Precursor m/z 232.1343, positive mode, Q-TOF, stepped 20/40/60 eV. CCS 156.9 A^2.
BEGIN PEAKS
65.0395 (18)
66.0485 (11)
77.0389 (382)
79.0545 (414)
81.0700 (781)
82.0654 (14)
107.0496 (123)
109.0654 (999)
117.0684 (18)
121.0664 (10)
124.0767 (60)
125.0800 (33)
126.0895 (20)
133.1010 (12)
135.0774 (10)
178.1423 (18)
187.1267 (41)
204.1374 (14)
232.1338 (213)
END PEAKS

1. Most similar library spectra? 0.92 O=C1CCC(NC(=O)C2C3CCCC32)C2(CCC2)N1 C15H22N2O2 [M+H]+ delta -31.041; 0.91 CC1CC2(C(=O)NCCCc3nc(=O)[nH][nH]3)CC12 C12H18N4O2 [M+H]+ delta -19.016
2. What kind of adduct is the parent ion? [M+H-H2O]+
3. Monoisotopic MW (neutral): 249.1365
4. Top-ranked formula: C14H19NO3
5. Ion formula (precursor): C14H18NO2+
6. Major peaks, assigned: 109.0654 C7H9O+; 81.0700 C6H9+; 79.0545 C6H7+
7. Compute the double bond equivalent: 6
8. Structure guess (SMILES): O=C(O)C1CC1C1CC1NC(=O)C12CCCC1C2
